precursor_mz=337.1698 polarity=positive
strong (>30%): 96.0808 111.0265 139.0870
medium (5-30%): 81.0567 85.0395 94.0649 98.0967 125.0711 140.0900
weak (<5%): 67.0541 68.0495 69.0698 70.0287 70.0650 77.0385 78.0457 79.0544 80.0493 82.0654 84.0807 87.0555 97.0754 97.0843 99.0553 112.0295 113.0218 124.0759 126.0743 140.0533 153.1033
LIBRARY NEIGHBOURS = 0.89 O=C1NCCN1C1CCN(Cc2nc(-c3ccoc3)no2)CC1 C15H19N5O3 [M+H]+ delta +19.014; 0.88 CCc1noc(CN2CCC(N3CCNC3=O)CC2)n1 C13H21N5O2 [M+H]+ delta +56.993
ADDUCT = [M+H]+
FORMULA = C16H24N4O2S
FRAGMENTS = 139.0870 C7H11N2O+; 125.0711 C6H9N2O+; 111.0265 C6H7S+; 98.0967 C6H12N+; 96.0808 C6H10N+; 94.0649 C6H8N+; 85.0395 C3H5N2O+; 81.0567 C5H7N+
GROUPS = amide; tertiary amine; urea; piperidine; thiophene
SMILES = O=C(CN1CCC(N2CCNC2=O)CC1)NCCc1ccsc1
NAME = 2-[4-(2-oxoimidazolidin-1-yl)piperidin-1-yl]-N-[2-(thiophen-3-yl)ethyl]acetamide
INSTRUMENT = Bruker timsTOF Pro 2
COLLISION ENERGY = 60 eV
CCS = 180.1
